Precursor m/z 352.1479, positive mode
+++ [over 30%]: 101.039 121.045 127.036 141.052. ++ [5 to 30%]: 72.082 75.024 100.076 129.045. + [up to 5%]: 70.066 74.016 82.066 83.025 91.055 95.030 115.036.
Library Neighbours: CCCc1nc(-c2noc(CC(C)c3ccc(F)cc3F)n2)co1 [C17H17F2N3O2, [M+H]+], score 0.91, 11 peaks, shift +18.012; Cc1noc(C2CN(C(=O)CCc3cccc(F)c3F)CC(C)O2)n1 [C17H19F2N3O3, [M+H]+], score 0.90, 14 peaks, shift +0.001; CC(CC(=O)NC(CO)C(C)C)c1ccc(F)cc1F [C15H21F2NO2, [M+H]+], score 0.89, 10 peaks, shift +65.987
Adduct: [M+H]+
Formula: C17H19F2N3O3
Groups: amide; benzene ring; morpholine; aryl fluoride
Smiles: Cc1noc(C2CN(C(=O)CCc3cc(F)ccc3F)CC(C)O2)n1
Instrument: Bruker timsTOF Pro 2
Collision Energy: 60 eV
Ccs: 168.8
